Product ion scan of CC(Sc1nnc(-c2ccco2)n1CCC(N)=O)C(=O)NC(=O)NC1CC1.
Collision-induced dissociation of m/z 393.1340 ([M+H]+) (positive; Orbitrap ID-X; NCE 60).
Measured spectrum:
mz,intensity,formula
72.0442,999,C3H6NO+
194.0382,508,C8H8N3OS+
44.0130,386,CH2NO+
94.0285,269,
167.0148,216,C6H5N3OS+
55.0177,79,C3H3O+
168.0227,63,C6H6N3OS+
135.0551,50,C7H7N2O+
83.0602,32,C4H7N2+
95.0126,30,
155.0814,29,C7H11N2O2+
222.0333,28,C9H8N3O2S+
58.0650,27,C3H8N+
42.0338,26,C2H4N+
